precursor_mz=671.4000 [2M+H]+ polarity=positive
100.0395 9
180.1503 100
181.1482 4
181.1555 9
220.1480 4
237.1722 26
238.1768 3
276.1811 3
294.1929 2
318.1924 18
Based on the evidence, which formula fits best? C16H25N5O3. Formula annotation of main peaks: 318.1924 C16H24N5O2+; 237.1722 C12H21N4O+; 180.1503 C10H18N3+; 100.0395 C4H6NO2+. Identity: N-({[3-(cyclohexylmethyl)-1H-pyrazol-5-yl]carbamoyl}methyl)-2-acetamidoacetamide. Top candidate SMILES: CC(=O)NCC(=O)NCC(=O)Nc1cc(CC2CCCCC2)n[nH]1. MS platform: Bruker timsTOF Pro 2. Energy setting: 60 eV. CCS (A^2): 259.1.
